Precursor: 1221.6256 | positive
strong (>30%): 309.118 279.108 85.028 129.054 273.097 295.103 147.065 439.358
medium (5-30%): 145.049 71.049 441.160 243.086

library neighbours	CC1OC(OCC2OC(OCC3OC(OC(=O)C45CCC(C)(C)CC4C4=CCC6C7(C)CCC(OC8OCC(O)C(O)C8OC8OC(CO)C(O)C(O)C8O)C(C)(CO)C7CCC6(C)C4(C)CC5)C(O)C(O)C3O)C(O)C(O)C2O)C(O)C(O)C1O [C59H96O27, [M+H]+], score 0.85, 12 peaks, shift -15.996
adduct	[M+H]+
formula	C59H96O26
precursor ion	C59H97O26+
fragments	309.118 C12H21O9+, 279.108 C11H19O8+, 273.097 C12H17O7+, 129.054 C6H9O3+, 85.028 C4H5O2+
class	Lipids and lipid-like molecules > Prenol lipids
name	Ciwujianoside A1
smiles	CC1OC(OC2C(CO)OC(OCC3OC(OC(=O)C45CCC(C)(C)CC4C4=CCC6C7(C)CCC(OC8OCC(O)C(O)C8OC8OC(CO)C(O)C(O)C8O)C(C)(C)C7CCC6(C)C4(C)CC5)C(O)C(O)C3O)C(O)C2O)C(O)C(O)C1O
reported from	Eleutherococcus senticosus, Anemone flaccida, Caulophyllum thalictroides
instrument	Orbitrap ID-X
collision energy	stepped or merged NCE 15/20/60
